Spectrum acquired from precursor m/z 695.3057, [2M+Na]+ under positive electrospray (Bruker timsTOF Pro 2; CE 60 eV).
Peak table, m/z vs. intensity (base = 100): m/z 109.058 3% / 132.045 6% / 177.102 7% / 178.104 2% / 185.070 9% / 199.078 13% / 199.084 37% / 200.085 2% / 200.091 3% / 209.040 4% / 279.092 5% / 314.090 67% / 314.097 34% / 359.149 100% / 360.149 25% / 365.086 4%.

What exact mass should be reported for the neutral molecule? 336.1586. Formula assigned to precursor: C38H40N8NaO4+. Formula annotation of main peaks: 359.149 C19H20N4NaO2+, 314.090 C17H13N3NaO2+, 199.084 C10H12N2NaO+. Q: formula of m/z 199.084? C10H12N2NaO+. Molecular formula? C19H20N4O2. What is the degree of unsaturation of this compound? 12. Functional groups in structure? amide; aniline nitrogen; benzene ring. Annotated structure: Cc1cccc(-c2noc(CNc3ccccc3C(=O)N(C)C)n2)c1.
